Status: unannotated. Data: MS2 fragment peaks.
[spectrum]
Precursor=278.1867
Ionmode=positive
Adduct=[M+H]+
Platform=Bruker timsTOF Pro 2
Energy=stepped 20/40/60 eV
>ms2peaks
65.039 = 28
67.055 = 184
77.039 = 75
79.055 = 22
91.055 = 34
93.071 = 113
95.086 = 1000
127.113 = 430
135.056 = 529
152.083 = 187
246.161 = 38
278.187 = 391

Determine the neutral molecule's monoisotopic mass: 277.1790. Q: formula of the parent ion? C15H24N3O2+. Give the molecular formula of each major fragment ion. 152.083 C7H10N3O+; 135.056 C7H7N2O+; 127.113 C8H15O+; 95.086 C7H11+; 67.055 C5H7+. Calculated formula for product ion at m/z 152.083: C7H10N3O+. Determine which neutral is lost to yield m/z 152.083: C8H14O. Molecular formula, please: C15H23N3O2. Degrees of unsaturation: 6. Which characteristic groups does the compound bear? amide, methoxy, pyrazole. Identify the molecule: N-(3-methoxy-2,2,3-trimethylcyclobutyl)-1H,4H,5H,6H-cyclopenta[c]pyrazole-3-carboxamide. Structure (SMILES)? COC1(C)CC(NC(=O)c2n[nH]c3c2CCC3)C1(C)C.
